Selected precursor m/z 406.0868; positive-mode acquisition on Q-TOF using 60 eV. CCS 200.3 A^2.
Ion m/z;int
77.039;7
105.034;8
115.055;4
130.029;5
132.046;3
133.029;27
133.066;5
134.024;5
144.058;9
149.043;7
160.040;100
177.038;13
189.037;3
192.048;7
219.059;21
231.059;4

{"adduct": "[M+H]+", "neutral_mass": "405.0783", "candidate_formulas": "C21H15N3O4S (+3.0 ppm), C10H20F4NO9P (-4.1 ppm), C12H25Cl2N5O2S2 (-7.8 ppm); 209 CHNOPSFCl formulas within 10 ppm", "formula": "C21H15N3O4S", "fragments": "231.059 C12H11N2OS+; 219.059 C11H11N2OS+; 160.040 C9H6NO2+; 133.029 C8H5O2+; 130.029 C8H4NO+; 105.034 C7H5O+; 77.039 C6H5+", "rdbe": "16", "smiles": "O=C(CN1C(=O)c2ccccc2C1=O)Nc1nc(-c2ccc3c(c2)CCO3)cs1"}
